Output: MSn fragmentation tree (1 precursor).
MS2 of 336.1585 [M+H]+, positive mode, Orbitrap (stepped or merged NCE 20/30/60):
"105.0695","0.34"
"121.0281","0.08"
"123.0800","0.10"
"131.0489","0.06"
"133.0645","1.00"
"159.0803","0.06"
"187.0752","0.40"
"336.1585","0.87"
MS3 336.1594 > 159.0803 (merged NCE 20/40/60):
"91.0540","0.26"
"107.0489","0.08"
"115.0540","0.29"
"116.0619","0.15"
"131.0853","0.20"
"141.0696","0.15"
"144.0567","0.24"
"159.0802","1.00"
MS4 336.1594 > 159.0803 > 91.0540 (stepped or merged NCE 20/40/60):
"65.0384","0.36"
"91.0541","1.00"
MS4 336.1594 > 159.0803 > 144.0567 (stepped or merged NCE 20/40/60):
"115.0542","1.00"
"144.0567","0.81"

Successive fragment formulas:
C21H22NO3+ -(C10H11NO2)-> C11H11O+ -(C4H4O)-> C7H7+
C21H22NO3+ -(C10H11NO2)-> C11H11O+ -(CH3)-> C10H8O+
What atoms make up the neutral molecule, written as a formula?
C21H21NO3
Best-matching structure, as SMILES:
Cc1ccc(C)c(C(=O)N2CCC3(CC(=O)c4ccccc4O3)C2)c1
